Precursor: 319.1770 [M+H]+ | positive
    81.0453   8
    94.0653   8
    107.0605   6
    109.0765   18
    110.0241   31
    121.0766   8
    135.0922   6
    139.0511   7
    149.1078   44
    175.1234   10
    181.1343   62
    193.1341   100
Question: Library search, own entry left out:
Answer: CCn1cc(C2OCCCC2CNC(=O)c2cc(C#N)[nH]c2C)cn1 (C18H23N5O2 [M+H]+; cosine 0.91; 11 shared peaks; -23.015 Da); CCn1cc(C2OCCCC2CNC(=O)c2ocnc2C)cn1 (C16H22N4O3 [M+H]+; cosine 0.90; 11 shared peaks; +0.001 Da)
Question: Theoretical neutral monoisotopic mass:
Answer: 318.1692
Question: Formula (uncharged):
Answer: C16H22N4O3
Question: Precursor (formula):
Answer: C16H23N4O3+
Question: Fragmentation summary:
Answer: 193.1341 C11H17N2O+, 181.1343 C10H17N2O+, 149.1078 C9H13N2+
Question: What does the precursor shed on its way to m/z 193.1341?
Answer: C5H6N2O2
Question: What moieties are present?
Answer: amide, pyrazole
Question: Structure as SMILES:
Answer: CCn1cc(C2OCCCC2CNC(=O)c2ncoc2C)cn1
Question: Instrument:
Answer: Bruker timsTOF Pro 2
Question: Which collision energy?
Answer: 20/40/60 eV combined
Question: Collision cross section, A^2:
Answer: 258.7
